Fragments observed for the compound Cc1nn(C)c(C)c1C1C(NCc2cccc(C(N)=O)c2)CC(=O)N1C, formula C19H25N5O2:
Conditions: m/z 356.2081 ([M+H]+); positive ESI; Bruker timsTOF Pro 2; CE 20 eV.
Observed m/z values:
m=111.0918 h=3 C6H11N2+, m=222.1481 h=16, m=229.0975 h=2 C13H13N2O2+, m=246.1246 h=40 C13H16N3O2+, m=299.1883 h=2 C17H23N4O+, m=308.1406 h=8 C18H18N3O2+, m=325.1666 h=30 C18H21N4O2+, m=339.1826 h=8 C19H23N4O2+, m=356.2091 h=100 C19H26N5O2+
Collision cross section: 178.7
